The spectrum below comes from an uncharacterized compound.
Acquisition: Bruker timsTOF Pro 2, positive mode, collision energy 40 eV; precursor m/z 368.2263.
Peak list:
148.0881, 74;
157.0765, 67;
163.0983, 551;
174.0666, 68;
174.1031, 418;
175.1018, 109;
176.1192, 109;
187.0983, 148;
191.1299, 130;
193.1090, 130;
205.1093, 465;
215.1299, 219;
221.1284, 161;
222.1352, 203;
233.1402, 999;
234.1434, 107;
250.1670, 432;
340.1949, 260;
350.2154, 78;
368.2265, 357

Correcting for [M+H]+, the parent compound comes out at 368.2263 - 1.0073 = 367.2190 Da.
With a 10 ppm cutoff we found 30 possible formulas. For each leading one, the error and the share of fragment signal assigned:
C18H27F2N5O +1.8 ppm, 92%
C18H35F2NS2 +3.1 ppm, 43%
C11H30N9O3P -5.2 ppm, 41%
C17H29N5O4 -8.0 ppm, 78%
C16H29N7OS +9.8 ppm, 87%
The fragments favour C18H27F2N5O (+1.8 ppm; RDBE 7).
Peak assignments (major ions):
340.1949 C16H24F2N5O+, loss of ethylene (C2H4)
250.1670 C12H20N5O+, loss of C6H8F2
233.1402 C12H17N4O+, loss of C6H11F2N
222.1352 C10H16N5O+, loss of C8H12F2
221.1284 C10H15N5O+, loss of C8H13F2
205.1093 C10H13N4O+, loss of C8H15F2N
187.0983 C10H11N4+, loss of C8H17F2NO
174.1031 C10H12N3+, loss of C8H16F2N2O
163.0983 C8H11N4+, loss of C10H17F2NO
Rough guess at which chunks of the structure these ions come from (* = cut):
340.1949 *C(CN(*)c1nc(C(=O)NC)nc(C)c1C)NC(C)C1CC(F)(F)C1
250.1670 *NC1CCN(c2nc(C(=O)NC)nc(C)c2C)C1
233.1402 *C1CCN(c2nc(C(=O)NC)nc(C)c2C)C1
187.0983 *NC1CCN(c2nc(*)nc(C)c2C)C1
Assigned: 4-[(3R)-3-{[1-(3,3-difluorocyclobutyl)ethyl]amino}pyrrolidin-1-yl]-N,5,6-trimethylpyrimidine-2-carboxamide / C18H27F2N5O / CNC(=O)c1nc(C)c(C)c(N2CCC(NC(C)C3CC(F)(F)C3)C2)n1
